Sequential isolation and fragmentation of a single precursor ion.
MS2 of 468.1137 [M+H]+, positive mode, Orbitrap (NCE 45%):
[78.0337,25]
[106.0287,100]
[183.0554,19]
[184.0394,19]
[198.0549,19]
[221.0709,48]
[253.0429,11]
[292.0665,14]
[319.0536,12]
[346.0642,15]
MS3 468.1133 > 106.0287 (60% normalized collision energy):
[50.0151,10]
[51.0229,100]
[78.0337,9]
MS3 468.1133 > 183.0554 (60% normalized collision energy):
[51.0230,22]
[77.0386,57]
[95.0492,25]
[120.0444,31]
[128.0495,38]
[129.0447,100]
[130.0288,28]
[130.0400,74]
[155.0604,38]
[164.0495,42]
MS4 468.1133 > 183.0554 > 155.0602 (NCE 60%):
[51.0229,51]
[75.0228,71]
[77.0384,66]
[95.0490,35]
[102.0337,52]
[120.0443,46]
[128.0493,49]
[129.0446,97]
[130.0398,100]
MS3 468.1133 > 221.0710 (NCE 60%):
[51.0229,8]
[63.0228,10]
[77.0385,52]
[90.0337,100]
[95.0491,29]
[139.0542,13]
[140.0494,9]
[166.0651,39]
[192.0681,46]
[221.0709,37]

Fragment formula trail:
C25H18N5O3S+ -(C19H14N4O2S)-> C6H4NO+
C25H18N5O3S+ -(C11H9N3O2S)-> C14H9N2O+
- Candidate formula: C25H17N5O3S
- Structure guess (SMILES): O=C(NN=Cc1ccc(Sc2nc3ccccc3c(=O)n2-c2ccccc2)o1)c1ccncc1
